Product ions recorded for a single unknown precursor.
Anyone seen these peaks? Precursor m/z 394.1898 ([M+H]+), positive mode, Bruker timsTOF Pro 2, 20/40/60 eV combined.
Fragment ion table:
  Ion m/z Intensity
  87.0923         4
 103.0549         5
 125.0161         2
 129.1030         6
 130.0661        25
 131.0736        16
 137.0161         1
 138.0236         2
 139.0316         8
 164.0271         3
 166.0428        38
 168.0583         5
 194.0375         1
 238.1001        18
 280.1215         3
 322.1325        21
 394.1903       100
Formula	C20H28ClN3O3
Groups	amide, tertiary amine, benzene ring, piperazine, morpholine, aryl chloride
Name	1-(4-acetylpiperazin-1-yl)-2-[2-(2-chlorophenyl)-5,5-dimethylmorpholin-4-yl]ethan-1-one
Smiles	C1CN(C(C)=O)CCN1C(=O)CN1CC(c2ccccc2Cl)OCC1(C)C
